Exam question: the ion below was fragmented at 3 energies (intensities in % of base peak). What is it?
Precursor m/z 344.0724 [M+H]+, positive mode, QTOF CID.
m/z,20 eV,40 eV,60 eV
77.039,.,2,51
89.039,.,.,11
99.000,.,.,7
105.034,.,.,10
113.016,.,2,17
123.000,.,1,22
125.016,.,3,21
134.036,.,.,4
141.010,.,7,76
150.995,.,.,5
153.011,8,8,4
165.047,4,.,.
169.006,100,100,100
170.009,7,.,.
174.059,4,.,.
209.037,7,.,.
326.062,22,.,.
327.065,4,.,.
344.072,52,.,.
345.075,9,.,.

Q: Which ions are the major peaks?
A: 326.062 C15H17ClNO3S+; 169.006 C8H6ClO2+; 141.010 C7H6ClO+; 125.016 C7H6Cl+; 123.000 C7H4Cl+; 113.016 C6H6Cl+; 105.034 C7H5O+; 89.039 C7H5+
Q: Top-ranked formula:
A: C15H18ClNO4S
Q: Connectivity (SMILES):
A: C=CCN(Cc1cc(C(=O)O)ccc1Cl)C1CCS(=O)(=O)C1
